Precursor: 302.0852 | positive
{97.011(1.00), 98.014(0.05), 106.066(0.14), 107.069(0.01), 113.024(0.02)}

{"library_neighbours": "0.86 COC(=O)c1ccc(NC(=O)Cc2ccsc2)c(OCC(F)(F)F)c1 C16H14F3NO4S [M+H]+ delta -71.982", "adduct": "[M+H]+", "candidate_formulas": "C9H15N7OS2 (-0.1 ppm), C16H15NO3S (+2.2 ppm), C11H22Cl2NO2P (+4.7 ppm), C13H13F2NO5 (+5.8 ppm), C13H19NO3S2 (-9.0 ppm); 44 CHNOPSFCl formulas within 10 ppm", "formula": "C16H15NO3S", "smiles": "O=C(O)C1CC1C(=O)N(Cc1ccsc1)c1ccccc1", "instrument": "Bruker timsTOF Pro 2", "collision_energy": "40 eV", "ccs": "166.2"}
